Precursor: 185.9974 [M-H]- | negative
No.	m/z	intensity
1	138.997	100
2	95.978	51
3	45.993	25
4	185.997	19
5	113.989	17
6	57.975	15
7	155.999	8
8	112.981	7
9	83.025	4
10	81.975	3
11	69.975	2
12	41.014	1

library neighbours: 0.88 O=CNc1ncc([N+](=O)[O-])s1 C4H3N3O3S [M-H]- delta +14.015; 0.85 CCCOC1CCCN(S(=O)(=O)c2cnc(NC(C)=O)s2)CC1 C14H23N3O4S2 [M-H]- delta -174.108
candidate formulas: C4H7ClFNO4 (-0.5 ppm), C3H7F2N3S2 (-1.4 ppm), C5H5N3O3S (-2.6 ppm); 4 CHNOPSFCl formulas within 5 ppm
formula: C5H5N3O3S
fragments: 155.999 C5H4N2O2S-; 138.997 C5H3N2OS-; 113.989 C3H2N2OS-; 112.981 C3HN2OS-; 95.978 C3N2S-; 81.975 C3NS-; 45.993 NO2-
smiles: CC(=O)Nc1ncc([N+](=O)[O-])s1
name: Nithiamide
instrument: Orbitrap ID-X
collision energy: merged NCE 20/30/60
